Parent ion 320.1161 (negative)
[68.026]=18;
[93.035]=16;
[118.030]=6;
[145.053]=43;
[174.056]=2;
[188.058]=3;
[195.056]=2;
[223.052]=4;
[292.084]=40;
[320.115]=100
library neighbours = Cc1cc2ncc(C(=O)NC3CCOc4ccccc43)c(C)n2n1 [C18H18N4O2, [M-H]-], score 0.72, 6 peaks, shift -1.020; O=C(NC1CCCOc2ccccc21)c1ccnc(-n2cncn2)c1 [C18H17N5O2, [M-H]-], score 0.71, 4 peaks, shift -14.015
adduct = [M-H]-
formula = C17H15N5O2
neutral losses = C2H4 (ethylene) to 292.084
smiles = O=C(NC1CCOc2ccccc21)c1ccnc(-n2cncn2)c1
instrument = Bruker timsTOF Pro 2
collision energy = stepped 20/40/60 eV
ccs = 178.5
